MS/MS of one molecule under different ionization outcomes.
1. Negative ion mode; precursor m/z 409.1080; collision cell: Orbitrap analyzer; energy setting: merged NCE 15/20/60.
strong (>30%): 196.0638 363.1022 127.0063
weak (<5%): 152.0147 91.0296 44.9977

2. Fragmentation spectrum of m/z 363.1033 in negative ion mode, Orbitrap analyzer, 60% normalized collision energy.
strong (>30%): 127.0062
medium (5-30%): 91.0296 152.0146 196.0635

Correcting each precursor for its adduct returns 364.1098 from 409.1080 as [M+HCOO]-, 364.1106 from 363.1033 as [M-H]-.
formula	C17H18ClFN4O2
fragments	from the [M+HCOO]- precursor, 363.1022 C17H17ClFN4O2-; 196.0638 C9H11ClN3-; 91.0296 C5H3N2-
smiles	COc1ccc(NC(=O)N2CCN(c3ccncc3Cl)CC2)cc1F
